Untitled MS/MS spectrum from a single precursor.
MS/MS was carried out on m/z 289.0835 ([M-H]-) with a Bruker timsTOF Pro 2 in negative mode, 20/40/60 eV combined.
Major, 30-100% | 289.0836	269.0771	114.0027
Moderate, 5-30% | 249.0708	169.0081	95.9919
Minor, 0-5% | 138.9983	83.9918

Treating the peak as [M-H]- leaves a neutral of 289.0835 + 1.0073 = 290.0908 Da.
Accurate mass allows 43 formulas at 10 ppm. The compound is C12H16F2N2O2S (+2.5 ppm, 5 rings plus double bonds).
Working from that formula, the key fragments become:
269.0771 C12H14FN2O2S-, loss of hydrogen fluoride (FH)
249.0708 C12H13N2O2S-, loss of F2H2
169.0081 C6H5N2O2S-, loss of C6H10F2
95.9919 C4H2NS-, loss of C8H13F2NO2
83.9918 C3H2NS-, loss of C9H13F2NO2
Pretty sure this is O=C(NCc1nc(CO)cs1)C1CCC(F)(F)CC1 - formula checks out as C12H16F2N2O2S.
